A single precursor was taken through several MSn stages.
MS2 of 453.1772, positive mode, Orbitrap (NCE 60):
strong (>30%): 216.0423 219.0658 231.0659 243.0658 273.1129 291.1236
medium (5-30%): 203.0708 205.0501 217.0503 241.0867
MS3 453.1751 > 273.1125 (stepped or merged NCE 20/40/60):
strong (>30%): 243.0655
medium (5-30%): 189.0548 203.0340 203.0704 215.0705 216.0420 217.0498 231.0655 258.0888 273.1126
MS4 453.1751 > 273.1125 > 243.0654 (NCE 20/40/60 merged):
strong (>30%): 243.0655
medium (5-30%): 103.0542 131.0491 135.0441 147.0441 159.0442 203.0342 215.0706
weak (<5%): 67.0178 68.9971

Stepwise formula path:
C22H29O10+ -(C6H12O6)-> C16H17O4+ -(C2H6)-> C14H11O4+
Adduct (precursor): [M+H]+. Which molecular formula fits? C22H28O10. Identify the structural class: Organoheterocyclic compounds > Benzopyrans > 1-benzopyrans. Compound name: 5-O-Methylvisammioside. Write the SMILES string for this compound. C(O)C1OC(OC(C)(C)C2Cc3c(cc4oc(C)cc(=O)c4c3OC)O2)C(O)C(O)C1O. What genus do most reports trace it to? Saposhnikovia.
